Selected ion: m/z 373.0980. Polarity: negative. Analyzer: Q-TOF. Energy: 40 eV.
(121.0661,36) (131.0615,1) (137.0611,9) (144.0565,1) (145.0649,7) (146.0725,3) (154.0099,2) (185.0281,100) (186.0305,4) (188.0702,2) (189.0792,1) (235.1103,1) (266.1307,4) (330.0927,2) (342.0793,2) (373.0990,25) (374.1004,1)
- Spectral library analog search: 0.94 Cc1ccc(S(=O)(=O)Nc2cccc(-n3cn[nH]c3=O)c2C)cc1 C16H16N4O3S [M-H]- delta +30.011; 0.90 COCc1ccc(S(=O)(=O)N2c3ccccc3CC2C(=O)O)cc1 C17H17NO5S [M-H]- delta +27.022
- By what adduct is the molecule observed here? [M-H]-
- Possible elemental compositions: C17H18N4O4S (+1.1 ppm), C16H29Cl2FS2 (-5.1 ppm), C13H28ClN2O2PS2 (+9.2 ppm); 137 CHNOPSFCl formulas within 10 ppm
- What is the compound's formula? C17H18N4O4S
- Which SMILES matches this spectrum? COCc1cccc(S(=O)(=O)Nc2cccc(-n3cn[nH]c3=O)c2C)c1
